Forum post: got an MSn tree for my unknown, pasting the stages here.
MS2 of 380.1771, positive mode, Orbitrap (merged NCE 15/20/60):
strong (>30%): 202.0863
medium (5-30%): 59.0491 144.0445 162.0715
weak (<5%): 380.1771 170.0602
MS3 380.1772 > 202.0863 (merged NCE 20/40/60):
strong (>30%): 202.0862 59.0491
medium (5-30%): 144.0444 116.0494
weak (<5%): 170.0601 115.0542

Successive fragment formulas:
C22H23FN3O2+ -(C10H11FN2)-> C12H12NO2+
Adduct: [M+H]+
Formula: C22H22FN3O2
Class: Indoles and derivatives / Indolecarboxylic acids and derivatives
Smiles: COCCn1cc(C(=O)NCCc2c[nH]c3ccc(F)cc23)c2ccccc21
